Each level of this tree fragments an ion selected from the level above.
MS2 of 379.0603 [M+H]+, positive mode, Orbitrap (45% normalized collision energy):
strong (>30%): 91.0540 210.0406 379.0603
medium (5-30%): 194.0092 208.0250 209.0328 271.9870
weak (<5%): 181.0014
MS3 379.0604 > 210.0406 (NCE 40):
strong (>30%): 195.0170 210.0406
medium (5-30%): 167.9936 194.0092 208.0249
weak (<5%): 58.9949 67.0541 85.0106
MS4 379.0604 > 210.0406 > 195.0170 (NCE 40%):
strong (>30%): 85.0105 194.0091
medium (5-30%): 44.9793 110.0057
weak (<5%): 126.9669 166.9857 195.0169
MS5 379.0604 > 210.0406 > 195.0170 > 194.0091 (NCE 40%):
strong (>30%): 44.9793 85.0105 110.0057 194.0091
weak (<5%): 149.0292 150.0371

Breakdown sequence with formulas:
C17H19N2O2S3+ -(C7H7NO2S)-> C10H12NS2+ -(CH3)-> C9H9NS2+ -(H)-> C9H8NS2+
FORMULA: C17H18N2O2S3
SMILES: CC(C)c1csc(-c2csc(S(=O)(=O)NCc3ccccc3)c2)n1
NAME: N-BENZYL-4-[4-(PROPAN-2-YL)-1,3-THIAZOL-2-YL]THIOPHENE-2-SULFONAMIDE
